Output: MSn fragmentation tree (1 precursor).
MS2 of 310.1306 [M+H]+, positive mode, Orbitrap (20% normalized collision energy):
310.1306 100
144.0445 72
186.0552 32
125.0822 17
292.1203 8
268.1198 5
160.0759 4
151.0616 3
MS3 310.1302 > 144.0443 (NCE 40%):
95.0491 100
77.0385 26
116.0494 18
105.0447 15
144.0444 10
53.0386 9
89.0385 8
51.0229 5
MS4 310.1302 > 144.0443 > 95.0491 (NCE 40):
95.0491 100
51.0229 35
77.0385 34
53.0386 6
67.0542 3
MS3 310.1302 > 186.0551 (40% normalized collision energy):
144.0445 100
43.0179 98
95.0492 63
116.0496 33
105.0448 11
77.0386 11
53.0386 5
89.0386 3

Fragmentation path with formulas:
C16H16N5O2+ -(C7H10N4O)-> C9H6NO+
C16H16N5O2+ -(C5H8N4)-> C11H8NO2+
1. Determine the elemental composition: C16H15N5O2
2. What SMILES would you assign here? Cc1onc(-c2ccccc2)c1C(=O)Nc1nncn1C1CC1
